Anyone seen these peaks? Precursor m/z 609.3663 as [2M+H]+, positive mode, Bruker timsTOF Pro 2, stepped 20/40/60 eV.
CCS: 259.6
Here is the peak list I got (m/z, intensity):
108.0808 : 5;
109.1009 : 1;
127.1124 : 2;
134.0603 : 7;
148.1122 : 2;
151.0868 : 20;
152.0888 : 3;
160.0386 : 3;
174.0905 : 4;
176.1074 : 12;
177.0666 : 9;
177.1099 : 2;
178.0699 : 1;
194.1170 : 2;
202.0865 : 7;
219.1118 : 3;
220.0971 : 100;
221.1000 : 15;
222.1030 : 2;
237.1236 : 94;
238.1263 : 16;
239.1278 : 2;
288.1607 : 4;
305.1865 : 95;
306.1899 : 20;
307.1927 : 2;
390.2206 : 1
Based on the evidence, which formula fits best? C17H24N2O3. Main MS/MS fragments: 305.1865 C17H25N2O3+; 237.1236 C12H17N2O3+; 220.0971 C12H14NO3+; 202.0865 C12H12NO2+; 177.0666 C9H9N2O2+; 176.1074 C11H14NO+; 151.0868 C8H11N2O+; 134.0603 C8H8NO+. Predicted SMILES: c1(NC(=O)C(CC)OC2CCCC2)cc(C(N)=O)ccc1C.
